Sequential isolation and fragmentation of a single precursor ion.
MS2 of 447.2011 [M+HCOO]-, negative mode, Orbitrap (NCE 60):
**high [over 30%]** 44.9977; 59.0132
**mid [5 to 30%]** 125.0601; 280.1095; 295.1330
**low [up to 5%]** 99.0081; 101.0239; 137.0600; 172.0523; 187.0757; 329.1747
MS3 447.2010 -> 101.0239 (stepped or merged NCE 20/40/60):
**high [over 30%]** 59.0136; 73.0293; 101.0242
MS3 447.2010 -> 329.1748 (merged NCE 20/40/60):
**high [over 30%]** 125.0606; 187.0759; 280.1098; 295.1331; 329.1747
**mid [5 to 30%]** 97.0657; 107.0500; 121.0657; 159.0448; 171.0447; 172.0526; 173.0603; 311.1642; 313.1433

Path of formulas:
C24H31O8- -(C20H26O5)-> C4H5O3-
C24H31O8- -(C4H6O4)-> C20H25O4-
Question: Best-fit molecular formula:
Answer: C23H30O6
Question: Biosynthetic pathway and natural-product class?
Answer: Terpenoids; Steroids
Question: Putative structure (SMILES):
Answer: CC(=O)OCC(=O)C1(O)CCC2C3CCC4=CC(=O)C=CC4(C)C3C(O)CC21C
Question: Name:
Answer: prednisolone acetate
